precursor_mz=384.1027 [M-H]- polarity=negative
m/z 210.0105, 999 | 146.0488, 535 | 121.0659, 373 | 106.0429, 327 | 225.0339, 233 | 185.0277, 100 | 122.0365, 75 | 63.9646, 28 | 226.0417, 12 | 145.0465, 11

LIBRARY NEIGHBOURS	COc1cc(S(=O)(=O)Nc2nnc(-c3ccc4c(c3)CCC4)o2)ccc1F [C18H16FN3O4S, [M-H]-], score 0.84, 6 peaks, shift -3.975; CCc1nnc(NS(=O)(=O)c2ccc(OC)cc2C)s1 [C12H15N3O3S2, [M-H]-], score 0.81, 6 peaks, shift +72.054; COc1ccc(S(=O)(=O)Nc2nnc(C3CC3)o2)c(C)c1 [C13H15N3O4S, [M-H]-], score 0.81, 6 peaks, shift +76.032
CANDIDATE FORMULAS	C19H19N3O4S (+0.9 ppm), C21H21Cl2N3 (-3.3 ppm), C14H25FNO6PS (-6.4 ppm); 133 CHNOPSFCl formulas within 10 ppm
FORMULA	C19H19N3O4S
FRAGMENTS	185.0277 C8H9O3S-; 146.0488 C8H6N2O-; 121.0659 C8H9O-
SMILES	COc1ccc(S(=O)(=O)Nc2nnc(-c3ccc4c(c3)CCC4)o2)c(C)c1
INSTRUMENT	Bruker timsTOF Pro 2
COLLISION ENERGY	60 eV
CCS	196.5
